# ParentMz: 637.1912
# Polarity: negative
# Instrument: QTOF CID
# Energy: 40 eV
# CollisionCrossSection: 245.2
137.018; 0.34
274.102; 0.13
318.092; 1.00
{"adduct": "[2M-H]-", "formula": "C15H17N3O3S", "precursor_ion": "C30H33N6O6S2-", "fragments": "274.102 C14H16N3OS-; 137.018 C6H5N2S-", "smiles": "Cc1cn2cc(C(=O)N3CC(C(=O)O)C(C4CC4)C3)sc2n1", "name": "rac-(3R,4R)-4-cyclopropyl-1-{6-methylimidazo[2,1-b][1,3]thiazole-2-carbonyl}pyrrolidine-3-carboxylic acid"}
